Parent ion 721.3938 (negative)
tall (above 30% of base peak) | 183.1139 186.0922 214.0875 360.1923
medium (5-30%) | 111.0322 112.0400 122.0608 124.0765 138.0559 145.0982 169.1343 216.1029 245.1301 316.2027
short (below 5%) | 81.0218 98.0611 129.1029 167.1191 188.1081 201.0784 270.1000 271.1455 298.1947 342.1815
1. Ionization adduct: [2M-H]-
2. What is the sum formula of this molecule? C19H27N3O4
3. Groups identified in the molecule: carboxylic acid; amide; lactam; tertiary amine; benzene ring
4. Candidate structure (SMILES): N(C)(C)CCN(CC(=O)O)C(=O)C1CC(=O)N(Cc2ccc(C)cc2)C1
5. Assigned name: 2-{N-[2-(dimethylamino)ethyl]-1-{1-[(4-methylphenyl)methyl]-5-oxopyrrolidin-3-yl}formamido}acetic acid
6. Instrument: Bruker timsTOF Pro 2
7. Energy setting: 60 eV
8. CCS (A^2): 262.6
